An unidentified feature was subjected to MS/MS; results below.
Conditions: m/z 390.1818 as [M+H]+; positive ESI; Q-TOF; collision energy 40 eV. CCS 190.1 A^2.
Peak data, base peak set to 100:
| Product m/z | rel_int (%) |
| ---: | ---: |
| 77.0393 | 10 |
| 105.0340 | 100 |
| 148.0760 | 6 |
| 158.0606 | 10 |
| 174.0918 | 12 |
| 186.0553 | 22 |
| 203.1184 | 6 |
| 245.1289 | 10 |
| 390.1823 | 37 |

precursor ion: C23H24N3O3+
diagnostic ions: 105.0340 = benzoyl; 77.0393 = phenyl
formula: C23H23N3O3
groups: amide, benzene ring, pyridine
smiles: O=C(Cn1ccc(=O)c2ccccc21)N1CCCN(C(=O)c2ccccc2)CC1
